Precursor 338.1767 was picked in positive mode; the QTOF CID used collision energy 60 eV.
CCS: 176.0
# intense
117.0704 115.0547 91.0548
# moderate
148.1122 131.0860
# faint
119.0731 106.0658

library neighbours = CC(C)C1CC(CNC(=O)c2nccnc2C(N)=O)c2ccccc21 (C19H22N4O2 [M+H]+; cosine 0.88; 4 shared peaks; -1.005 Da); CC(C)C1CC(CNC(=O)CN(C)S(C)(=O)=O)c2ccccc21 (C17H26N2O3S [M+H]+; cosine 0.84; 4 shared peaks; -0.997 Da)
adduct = [M+H]+
neutral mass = 337.1678
formula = C21H23NO3
fragments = 117.0704 C9H9+; 115.0547 C9H7+; 91.0548 C7H7+
smiles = OC(=O)C(CC)(CNC(=O)C1Cc2ccccc2C1)c1ccccc1
